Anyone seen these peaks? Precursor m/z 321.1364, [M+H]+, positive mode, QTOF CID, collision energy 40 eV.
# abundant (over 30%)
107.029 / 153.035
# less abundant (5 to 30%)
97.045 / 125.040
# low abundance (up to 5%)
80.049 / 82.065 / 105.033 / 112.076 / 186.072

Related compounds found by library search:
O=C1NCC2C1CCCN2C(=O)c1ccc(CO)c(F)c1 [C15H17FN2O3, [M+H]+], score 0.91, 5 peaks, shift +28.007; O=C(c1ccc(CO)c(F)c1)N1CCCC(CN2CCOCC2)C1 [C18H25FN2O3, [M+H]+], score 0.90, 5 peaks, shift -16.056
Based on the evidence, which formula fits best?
C15H17FN4O3
Report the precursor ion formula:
C15H18FN4O3+
Fragment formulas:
153.035 C8H6FO2+, 125.040 C7H6FO+, 107.029 C7H4F+, 97.045 C6H6F+, 80.049 C5H6N+
Identify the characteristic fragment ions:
105.033 = benzoyl
Output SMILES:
Fc1cc(C(=O)N2CC(OC)C(c3c[nH]nn3)C2)ccc1CO
Best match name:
{2-fluoro-4-[(3S,4S)-3-methoxy-4-(1H-1,2,3-triazol-4-yl)pyrrolidine-1-carbonyl]phenyl}methanol
